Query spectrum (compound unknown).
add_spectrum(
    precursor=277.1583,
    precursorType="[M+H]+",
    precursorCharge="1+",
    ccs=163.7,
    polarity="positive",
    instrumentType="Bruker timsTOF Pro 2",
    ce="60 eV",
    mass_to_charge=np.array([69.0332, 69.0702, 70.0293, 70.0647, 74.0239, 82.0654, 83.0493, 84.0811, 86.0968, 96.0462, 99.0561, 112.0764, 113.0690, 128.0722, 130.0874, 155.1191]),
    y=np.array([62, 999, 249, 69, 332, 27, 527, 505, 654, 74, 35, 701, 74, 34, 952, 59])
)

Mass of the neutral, [M+H]+ basis: 277.1583 - 1.0073 = 276.1510 Da
14 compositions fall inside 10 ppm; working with C12H24N2O3S (+0.9 ppm; RDBE 2).
Identify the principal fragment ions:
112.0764 C6H10NO+, loss of C6H15NO2S
86.0968 C5H12N+, loss of C7H13NO3S
84.0811 C5H10N+, loss of C7H15NO3S
83.0493 C5H7O+, loss of C7H18N2O2S
70.0647 C4H8N+, loss of C8H17NO3S; pyrrolinium (proline/pyrrolidine immonium)
70.0293 C3H4NO+, loss of C9H21NO2S
69.0702 C5H9+, loss of C7H16N2O3S
Putative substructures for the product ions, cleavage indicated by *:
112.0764 *C(=O)N1CCC(C)C1
86.0968 *N1CCC(C)C1
84.0811 *N1CCC(C)C1
70.0647 *C1CCN(*)C1
Answer: C12H24N2O3S, CC1CCN(C(=O)NCCS(=O)(=O)C(C)(C)C)C1
